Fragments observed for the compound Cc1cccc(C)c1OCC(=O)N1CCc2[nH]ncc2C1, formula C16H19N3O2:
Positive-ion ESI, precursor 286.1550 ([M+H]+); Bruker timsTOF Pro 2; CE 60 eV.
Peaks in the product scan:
m/z (Th)     Intensity    Ion
80.0496      108          C5H6N+
95.0606      999          C5H7N2+
96.0682      265          C5H8N2+
105.0448     339          C6H5N2+
106.0522     117          C6H6N2+
107.0486     89           C7H7O+
107.0609     89           C6H7N2+
122.0716     767          C6H8N3+
Ion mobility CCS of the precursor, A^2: 174.7
